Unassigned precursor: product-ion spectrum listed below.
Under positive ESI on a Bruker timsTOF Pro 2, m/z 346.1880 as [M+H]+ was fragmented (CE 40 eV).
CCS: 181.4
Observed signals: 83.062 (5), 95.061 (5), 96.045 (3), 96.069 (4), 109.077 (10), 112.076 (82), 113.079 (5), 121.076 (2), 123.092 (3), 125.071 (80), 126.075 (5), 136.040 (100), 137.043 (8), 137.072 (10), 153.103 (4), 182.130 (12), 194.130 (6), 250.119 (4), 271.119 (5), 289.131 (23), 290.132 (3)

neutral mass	345.1801
precursor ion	C17H24N5O3+
fragments	289.131 C14H17N4O3+; 182.130 C9H16N3O+; 136.040 C7H6NO2+; 125.071 C6H9N2O+; 112.076 C6H10NO+
formula	C17H23N5O3
rdbe	9
groups	amide; methoxy; tertiary amine; pyridine; morpholine; imidazole
smiles	COc1ncccc1C(=O)NCC1OCCN(C)C1c1cncn1C
name	2-methoxy-N-{[(2S,3S)-4-methyl-3-(1-methyl-1H-imidazol-5-yl)morpholin-2-yl]methyl}pyridine-3-carboxamide
